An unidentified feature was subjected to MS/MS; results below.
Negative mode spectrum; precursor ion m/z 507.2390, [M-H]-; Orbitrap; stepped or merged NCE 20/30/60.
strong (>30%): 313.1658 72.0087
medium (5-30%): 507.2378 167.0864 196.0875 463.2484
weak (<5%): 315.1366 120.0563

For [M-H]- the neutral molecule weighs 507.2390 + 1.0073 = 508.2463.
130 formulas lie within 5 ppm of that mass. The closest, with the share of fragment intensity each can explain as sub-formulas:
C25H33N8O2P -0.3 ppm, 100%
C26H32F4N4O2 +0.3 ppm, 100%
C31H32N4O3 -2.3 ppm, 100%
Tied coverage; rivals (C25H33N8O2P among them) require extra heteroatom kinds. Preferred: C31H32N4O3, -2.3 ppm, RDBE 18.
Sub-formulas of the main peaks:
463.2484 C30H31N4O-, loss of carbon dioxide (CO2)
313.1658 C17H21N4O2-, loss of C14H10O
196.0875 C12H10N3-, loss of C19H21NO3
167.0864 C13H11-, loss of C18H20N4O3
120.0563 C6H6N3-, loss of C25H25NO3
72.0087 C2H2NO2-, loss of C29H29N3O
Substructures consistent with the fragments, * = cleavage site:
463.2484 *C1Cc2c(ncn2Cc2ccc(N(C)C)c(C)c2)CN1C(=O)C(c1ccccc1)c1ccccc1
313.1658 *N1Cc2ncn(Cc3ccc(N(C)C)c(C)c3)c2CC1C(=O)O
167.0864 *C(c1ccccc1)c1ccccc1
Answer: C31H32N4O3, Cc1cc(Cn2cnc3c2CC(C(=O)O)N(C(=O)C(c2ccccc2)c2ccccc2)C3)ccc1N(C)C
